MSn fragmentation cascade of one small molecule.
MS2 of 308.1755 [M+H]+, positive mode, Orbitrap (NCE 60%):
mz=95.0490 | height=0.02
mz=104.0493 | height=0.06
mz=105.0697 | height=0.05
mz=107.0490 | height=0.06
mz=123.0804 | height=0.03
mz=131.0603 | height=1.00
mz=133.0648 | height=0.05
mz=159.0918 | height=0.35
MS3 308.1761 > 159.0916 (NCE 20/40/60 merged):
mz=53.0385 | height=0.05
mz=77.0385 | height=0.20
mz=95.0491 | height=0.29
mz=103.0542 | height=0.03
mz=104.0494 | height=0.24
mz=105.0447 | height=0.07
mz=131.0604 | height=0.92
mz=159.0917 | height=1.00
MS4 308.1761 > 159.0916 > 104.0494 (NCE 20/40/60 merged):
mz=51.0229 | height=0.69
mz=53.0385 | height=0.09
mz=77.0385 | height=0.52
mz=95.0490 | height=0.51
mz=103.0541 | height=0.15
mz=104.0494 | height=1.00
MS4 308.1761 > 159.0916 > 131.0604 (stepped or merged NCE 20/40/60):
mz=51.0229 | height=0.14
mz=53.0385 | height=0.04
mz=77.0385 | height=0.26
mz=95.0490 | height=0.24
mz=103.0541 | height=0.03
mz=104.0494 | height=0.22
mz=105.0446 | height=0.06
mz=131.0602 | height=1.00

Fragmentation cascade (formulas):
C19H22N3O+ -(C9H11NO)-> C10H11N2+ -(C3H5N)-> C7H6N+
C19H22N3O+ -(C9H11NO)-> C10H11N2+ -(C2H4)-> C8H7N2+
formula	C19H21N3O
smiles	c1(C(=O)NCc2nn(CC)c3ccccc23)cc(C)cc(C)c1
